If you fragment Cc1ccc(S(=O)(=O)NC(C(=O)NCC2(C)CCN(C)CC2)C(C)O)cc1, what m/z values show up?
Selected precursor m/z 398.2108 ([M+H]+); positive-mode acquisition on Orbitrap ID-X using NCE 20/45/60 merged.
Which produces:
dominant: 109.0645 [C7H9O+], 124.1118 [C8H14N+], 126.1274 [C8H16N+], 169.1335 [C9H17N2O+], 198.1601 [C10H20N3O+], 398.2110 [C19H32N3O4S+] | intermediate: 91.0539 [C7H7+], 110.0961 [C7H12N+], 119.0601, 143.1541 [C8H19N2+], 155.0159 [C7H7O2S+], 180.1494 [C10H18N3+]
